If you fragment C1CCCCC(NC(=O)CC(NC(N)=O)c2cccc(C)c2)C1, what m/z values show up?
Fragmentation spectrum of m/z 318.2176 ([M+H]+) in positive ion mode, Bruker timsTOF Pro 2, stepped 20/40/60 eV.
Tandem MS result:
91.0544:8
93.0705:7
97.1018:64
112.1129:18
117.0689:8
119.0862:100
120.0816:21
145.0654:6
163.0867:6
258.1854:7
275.2117:7
301.1919:13
CCS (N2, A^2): 186.9
